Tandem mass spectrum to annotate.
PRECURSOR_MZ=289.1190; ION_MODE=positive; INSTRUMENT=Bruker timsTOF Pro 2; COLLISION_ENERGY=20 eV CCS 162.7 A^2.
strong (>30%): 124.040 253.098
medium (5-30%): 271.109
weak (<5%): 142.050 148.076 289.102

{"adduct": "[M+H]+", "formula": "C15H16N2O4", "smiles": "CCc1ocnc1C(=O)Nc1cccc(CCC(=O)O)c1", "name": "3-[3-(5-ethyl-1,3-oxazole-4-amido)phenyl]propanoic acid"}
